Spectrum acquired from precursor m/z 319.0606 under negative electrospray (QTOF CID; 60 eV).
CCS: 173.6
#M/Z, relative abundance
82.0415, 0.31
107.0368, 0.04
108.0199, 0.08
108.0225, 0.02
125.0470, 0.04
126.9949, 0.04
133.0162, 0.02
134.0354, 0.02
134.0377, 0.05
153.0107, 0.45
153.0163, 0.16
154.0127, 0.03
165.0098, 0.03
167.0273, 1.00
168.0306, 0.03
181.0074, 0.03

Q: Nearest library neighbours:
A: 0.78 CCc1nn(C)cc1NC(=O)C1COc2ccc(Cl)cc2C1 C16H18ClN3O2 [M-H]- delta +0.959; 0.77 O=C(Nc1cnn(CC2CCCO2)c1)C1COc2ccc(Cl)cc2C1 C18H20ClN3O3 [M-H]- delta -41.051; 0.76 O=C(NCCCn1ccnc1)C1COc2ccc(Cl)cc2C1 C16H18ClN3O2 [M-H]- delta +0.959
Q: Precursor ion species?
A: [M-H]-
Q: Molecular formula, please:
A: C14H13ClN4O3
Q: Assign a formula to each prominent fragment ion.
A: 167.0273 C9H8ClO-; 153.0107 C8H6ClO-; 82.0415 C3H4N3-
Q: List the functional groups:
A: amide, benzene ring, pyrazole, aryl chloride
Q: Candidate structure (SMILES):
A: NC(=O)c1[nH]ncc1NC(=O)C1COc2ccc(Cl)cc2C1
